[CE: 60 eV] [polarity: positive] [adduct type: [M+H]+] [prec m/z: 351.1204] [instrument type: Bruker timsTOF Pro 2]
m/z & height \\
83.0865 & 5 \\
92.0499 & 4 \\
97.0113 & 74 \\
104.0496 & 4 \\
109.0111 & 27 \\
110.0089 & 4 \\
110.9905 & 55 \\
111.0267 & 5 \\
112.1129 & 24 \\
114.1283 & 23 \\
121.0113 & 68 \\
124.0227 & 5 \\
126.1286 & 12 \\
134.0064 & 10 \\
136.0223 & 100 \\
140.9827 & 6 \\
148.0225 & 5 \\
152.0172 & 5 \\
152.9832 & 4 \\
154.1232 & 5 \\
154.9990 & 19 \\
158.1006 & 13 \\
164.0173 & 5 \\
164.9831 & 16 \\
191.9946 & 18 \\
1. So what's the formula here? C17H22N2O2S2
2. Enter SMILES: CC1CCCN(C(=O)CSCc2cc(-c3cccs3)on2)CC1
